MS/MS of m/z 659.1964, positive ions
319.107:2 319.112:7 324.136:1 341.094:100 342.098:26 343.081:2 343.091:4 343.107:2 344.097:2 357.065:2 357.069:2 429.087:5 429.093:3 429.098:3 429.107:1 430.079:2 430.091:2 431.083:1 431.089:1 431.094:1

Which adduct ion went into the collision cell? [2M+Na]+. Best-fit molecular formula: C16H18N2O3S. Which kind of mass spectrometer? Bruker timsTOF Pro 2. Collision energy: 20 eV. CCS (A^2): 235.4.
